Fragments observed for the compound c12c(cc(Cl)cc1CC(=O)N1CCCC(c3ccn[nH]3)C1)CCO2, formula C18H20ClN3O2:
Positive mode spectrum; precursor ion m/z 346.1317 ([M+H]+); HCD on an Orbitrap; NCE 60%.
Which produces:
70.065:54 81.044:14 83.060:48 99.055:5 103.054:9 121.076:3 123.091:39 132.057:3 135.091:22 139.031:39 150.102:12 152.118:79 167.026:100
